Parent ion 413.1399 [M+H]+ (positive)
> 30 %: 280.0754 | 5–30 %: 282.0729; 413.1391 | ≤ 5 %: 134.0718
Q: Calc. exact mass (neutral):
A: 412.1318
Q: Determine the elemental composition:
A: C19H20N6O3S
Q: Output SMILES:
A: c1ccc2[nH]c(NC(=O)CCc3nc4cc(S(N)(=O)=O)ccc4n3CC)nc2c1
Q: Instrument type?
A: Bruker timsTOF Pro 2
Q: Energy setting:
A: 20 eV
Q: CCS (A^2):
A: 205.2
